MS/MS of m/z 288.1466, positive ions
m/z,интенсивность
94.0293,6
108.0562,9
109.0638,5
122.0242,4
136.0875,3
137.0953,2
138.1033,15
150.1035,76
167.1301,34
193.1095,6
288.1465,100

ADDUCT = [M+H]+
FORMULA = C14H17N5O2
PRECURSOR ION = C14H18N5O2+
FRAGMENTS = 193.1095 C9H13N4O+, 167.1301 C8H15N4+, 150.1035 C8H12N3+, 138.1033 C7H12N3+, 136.0875 C7H10N3+, 122.0242 C6H4NO2+, 108.0562 C5H6N3+, 94.0293 C5H4NO+
SMILES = O=C(NCCc1nnc2n1CCCC2)c1ncccc1O
INSTRUMENT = Bruker timsTOF Pro 2
COLLISION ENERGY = stepped 20/40/60 eV
